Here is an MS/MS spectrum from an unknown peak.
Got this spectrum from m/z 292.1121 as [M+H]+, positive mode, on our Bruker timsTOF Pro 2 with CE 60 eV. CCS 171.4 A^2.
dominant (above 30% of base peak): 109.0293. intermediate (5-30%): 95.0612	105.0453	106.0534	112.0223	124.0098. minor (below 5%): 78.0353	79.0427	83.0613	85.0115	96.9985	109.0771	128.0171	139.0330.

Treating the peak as [M+H]+ leaves a neutral of 292.1121 - 1.0073 = 291.1048 Da.
Only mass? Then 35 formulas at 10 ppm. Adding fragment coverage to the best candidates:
C14H17N3O2S +2.3 ppm, 100%
C9H18ClN7S +5.3 ppm, 100%
C11H15F2N3O4 +6.0 ppm, 100%
Although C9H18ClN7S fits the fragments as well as C14H17N3O2S does, the formula is C14H17N3O2S (+2.3 ppm, RDBE 8).
Interpreting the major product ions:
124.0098 C5H4N2S+, loss of C9H14NO2
112.0223 C5H6NS+, loss of C9H12N2O2
109.0293 C6H5O2+, loss of C8H13N3S
106.0534 C6H6N2+, loss of C8H12NO2S
105.0453 C6H5N2+, loss of C8H13NO2S
95.0612 C5H7N2+, loss of C9H11NO2S
85.0115 C4H5S+, loss of C10H13N3O2
Rough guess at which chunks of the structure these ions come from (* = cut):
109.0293 *C(=O)c1ccc(C)o1
106.0534 *CC(*)c1cnn(C)c1
105.0453 *CC(*)c1cnn(C)c1
95.0612 *C(*)c1cnn(C)c1
The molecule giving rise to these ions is c1cc(C(=O)N2CCSCC2c2cnn(C)c2)oc1C (C14H17N3O2S).
